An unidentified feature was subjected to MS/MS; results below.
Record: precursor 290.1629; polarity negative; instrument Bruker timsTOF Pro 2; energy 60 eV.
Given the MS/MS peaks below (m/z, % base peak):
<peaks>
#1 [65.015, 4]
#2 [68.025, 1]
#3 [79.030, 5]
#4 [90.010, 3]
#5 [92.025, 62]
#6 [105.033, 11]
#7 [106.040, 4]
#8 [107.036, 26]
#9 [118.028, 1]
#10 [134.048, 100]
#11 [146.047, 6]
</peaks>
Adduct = [M-H]-
Formula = C14H21N5O2
Smiles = CC(C)(CNc1ncnc2[nH]ncc12)C1(O)CCOCC1
